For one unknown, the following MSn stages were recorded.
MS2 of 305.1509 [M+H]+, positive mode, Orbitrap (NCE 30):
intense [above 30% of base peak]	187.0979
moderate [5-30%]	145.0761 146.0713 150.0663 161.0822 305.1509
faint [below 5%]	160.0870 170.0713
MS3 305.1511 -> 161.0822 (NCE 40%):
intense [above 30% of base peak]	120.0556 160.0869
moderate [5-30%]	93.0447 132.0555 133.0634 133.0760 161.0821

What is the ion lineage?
C17H17N6+ -(C9H8N2)-> C8H9N4+
1. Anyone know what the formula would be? C17H16N6
2. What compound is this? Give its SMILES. c1ccc2c(c1)ncn2C1CN(c2nccn3nc(C)cc23)C1
